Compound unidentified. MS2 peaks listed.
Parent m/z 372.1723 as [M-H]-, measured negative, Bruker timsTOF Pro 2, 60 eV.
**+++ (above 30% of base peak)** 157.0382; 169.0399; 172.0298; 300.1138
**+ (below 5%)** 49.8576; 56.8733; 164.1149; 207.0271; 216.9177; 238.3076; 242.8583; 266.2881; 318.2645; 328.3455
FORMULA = C23H23N3O2
GROUPS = amide; lactam; benzene ring; pyridine
SMILES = CCCN1C(=O)CCc2cc(NC(=O)c3ccc4nc(C)ccc4c3)ccc21
